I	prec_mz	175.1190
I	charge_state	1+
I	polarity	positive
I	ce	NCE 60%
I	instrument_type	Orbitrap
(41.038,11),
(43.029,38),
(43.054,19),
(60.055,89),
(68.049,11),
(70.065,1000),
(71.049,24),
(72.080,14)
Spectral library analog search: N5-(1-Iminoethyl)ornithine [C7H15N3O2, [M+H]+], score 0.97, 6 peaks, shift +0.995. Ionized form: [M+H]+. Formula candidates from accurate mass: C6H14N4O2 (+0.3 ppm). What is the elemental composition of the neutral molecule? C6H14N4O2. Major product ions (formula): 70.065 C4H8N+, 60.055 CH6N3+, 43.029 CH3N2+. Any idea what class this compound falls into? Amino acids, peptides, and analogues. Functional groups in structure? carboxylic acid, primary amine, guanidine. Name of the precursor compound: Arginine. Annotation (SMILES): NC(N)=NCCCC(N)C(=O)O. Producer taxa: Caenorhabditis elegans, Streptomyces clavuligerus, Pinus ponderosa, Phaseolus vulgaris, among others.
